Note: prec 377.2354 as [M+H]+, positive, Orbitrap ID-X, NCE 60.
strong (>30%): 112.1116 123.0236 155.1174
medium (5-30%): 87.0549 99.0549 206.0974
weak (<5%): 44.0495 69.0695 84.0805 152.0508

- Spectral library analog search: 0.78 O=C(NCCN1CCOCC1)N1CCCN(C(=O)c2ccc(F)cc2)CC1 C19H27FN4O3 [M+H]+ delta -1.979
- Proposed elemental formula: C20H29FN4O2
- Structural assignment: O=C(NCCN1CCCCC1)NC1CCN(C(=O)c2ccccc2F)CC1
